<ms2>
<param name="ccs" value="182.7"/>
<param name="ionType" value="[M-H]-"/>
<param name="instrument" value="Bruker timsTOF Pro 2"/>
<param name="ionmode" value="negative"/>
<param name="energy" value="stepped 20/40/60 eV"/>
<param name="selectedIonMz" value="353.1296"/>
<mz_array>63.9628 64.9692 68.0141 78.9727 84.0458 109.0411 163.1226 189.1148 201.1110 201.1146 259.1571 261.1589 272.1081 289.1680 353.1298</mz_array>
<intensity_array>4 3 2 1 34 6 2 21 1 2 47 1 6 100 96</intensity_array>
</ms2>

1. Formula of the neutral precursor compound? C15H22N4O4S
2. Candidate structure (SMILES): Cc1nn(C)c(C)c1C1OCCC1CNS(=O)(=O)Cc1ccon1
